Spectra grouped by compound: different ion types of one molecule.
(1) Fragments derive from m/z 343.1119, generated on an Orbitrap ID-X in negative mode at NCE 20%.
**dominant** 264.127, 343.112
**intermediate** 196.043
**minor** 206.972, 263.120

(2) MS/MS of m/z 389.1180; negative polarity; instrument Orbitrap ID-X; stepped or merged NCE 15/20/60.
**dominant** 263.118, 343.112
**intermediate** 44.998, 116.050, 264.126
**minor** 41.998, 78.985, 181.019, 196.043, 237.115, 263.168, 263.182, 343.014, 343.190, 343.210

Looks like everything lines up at 344.1192 from 343.1119 as [M-H]-; 344.1198 from 389.1180 as [M+HCOO]- neutral.
Question: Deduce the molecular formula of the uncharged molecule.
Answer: C18H20N2O3S
Question: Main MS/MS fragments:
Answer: from the [M-H]- precursor, 264.127 C17H16N2O-; 196.043 C9H10NO2S-
Question: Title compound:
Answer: N-(4-ethylphenyl)-1-(methylsulfonyl)-5-indolinecarboxamide
Question: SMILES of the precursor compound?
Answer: CCc1ccc(NC(=O)c2ccc3c(c2)CCN3S(C)(=O)=O)cc1
